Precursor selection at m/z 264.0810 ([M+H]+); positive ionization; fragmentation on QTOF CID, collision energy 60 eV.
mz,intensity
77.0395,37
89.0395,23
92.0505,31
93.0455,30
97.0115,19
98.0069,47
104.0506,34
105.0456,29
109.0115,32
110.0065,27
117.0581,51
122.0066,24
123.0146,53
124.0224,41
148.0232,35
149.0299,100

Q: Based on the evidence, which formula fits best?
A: C12H13N3O2S
Q: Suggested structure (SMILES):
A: CC(C)n1nccc1C=Cc1ncc(C(=O)O)s1
